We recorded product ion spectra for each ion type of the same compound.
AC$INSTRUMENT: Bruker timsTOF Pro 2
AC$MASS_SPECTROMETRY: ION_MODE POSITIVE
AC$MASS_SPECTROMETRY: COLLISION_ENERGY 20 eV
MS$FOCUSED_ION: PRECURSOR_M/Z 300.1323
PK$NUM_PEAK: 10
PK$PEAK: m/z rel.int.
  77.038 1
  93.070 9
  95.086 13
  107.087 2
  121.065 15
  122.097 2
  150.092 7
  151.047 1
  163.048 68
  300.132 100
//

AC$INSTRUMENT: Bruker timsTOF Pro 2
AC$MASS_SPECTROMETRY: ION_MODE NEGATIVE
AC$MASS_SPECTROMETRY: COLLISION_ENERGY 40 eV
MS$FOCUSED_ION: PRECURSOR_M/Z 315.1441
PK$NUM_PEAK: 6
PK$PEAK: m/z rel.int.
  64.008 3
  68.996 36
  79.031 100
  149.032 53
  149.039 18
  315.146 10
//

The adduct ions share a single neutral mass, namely 316.1516 from 300.1323 as [M+H-NH3]+, 316.1514 from 315.1441 as [M-H]-.
{"formula": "C14H19F3N4O", "fragments": "from the [M-H]- precursor, 149.032 C5H4F3N2-, 79.031 C4H3N2-, 68.996 CF3-", "name": "6-amino-N-{[1-methyl-3-(trifluoromethyl)-1H-pyrazol-5-yl]methyl}bicyclo[3.2.0]heptane-3-carboxamide", "smiles": "Cn1nc(C(F)(F)F)cc1CNC(=O)C1CC2CC(N)C2C1"}
